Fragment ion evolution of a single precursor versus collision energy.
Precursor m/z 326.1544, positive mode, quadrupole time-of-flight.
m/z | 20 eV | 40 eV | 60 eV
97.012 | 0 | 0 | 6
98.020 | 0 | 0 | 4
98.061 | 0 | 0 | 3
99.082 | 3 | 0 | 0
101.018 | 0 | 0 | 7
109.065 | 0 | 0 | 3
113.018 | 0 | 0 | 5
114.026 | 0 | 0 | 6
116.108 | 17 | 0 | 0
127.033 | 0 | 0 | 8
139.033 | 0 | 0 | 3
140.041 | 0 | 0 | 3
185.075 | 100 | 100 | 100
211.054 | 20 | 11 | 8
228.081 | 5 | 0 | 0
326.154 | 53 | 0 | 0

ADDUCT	[M+H]+
FRAGMENTS	211.054 C9H11N2O2S+, 185.075 C8H13N2OS+, 116.108 C6H14NO+
FORMULA	C15H23N3O3S
SMILES	s1c(C2CCOCC2)cnc1NC(=O)NC1(C)CCCOC1
